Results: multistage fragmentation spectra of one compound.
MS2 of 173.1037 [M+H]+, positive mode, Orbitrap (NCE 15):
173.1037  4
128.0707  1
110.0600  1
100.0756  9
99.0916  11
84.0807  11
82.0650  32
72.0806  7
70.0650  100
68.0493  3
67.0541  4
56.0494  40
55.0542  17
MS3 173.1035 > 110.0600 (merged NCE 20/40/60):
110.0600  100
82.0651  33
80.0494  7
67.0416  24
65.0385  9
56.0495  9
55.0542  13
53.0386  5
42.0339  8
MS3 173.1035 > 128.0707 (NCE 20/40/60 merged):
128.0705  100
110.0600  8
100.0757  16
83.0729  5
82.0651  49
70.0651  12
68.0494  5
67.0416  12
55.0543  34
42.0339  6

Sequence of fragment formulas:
C6H13N4O2+ -(H5N3O)-> C6H8NO+
C6H13N4O2+ -(H3N3)-> C6H10NO2+
Q: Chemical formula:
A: C6H12N4O2
Q: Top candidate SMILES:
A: [N-]=[N+]=NCCCCC(N)C(=O)O
Q: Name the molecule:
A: azidonorleucine
